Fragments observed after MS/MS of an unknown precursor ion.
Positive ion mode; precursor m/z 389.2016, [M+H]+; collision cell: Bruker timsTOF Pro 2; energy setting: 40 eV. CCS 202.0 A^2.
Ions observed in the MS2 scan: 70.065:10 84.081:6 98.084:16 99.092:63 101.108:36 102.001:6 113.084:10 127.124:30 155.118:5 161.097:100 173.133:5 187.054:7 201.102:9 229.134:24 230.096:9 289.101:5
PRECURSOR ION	C20H29N4O2S+
FORMULA	C20H28N4O2S
RDBE	9
GROUPS	amide, tertiary amine, thioether, benzene ring, piperazine
SMILES	CC(Sc1nnc(-c2ccc(C(C)(C)C)cc2)o1)C(=O)N1CCN(C)CC1
